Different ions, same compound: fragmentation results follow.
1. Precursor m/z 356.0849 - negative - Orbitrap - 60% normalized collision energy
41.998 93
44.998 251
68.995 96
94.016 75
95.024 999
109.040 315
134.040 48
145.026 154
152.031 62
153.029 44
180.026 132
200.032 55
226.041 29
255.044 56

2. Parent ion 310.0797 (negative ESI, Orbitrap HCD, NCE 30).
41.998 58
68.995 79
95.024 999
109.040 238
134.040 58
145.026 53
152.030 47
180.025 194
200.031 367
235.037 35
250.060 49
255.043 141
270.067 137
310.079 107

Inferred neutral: 311.0867 from 356.0849 as [M+HCOO]-, 311.0870 from 310.0797 as [M-H]-
formula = C14H12F3N3O2
fragments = from the [M+HCOO]- precursor, 109.040 C5H5N2O-; 95.024 C4H3N2O-; 94.016 C4H2N2O-; 68.995 CF3-; 41.998 CNO-
smiles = COc1ncc(C(=O)NCc2ccccc2C(F)(F)F)cn1
name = 2-METHOXY-N-{[2-(TRIFLUOROMETHYL)PHENYL]METHYL}PYRIMIDINE-5-CARBOXAMIDE
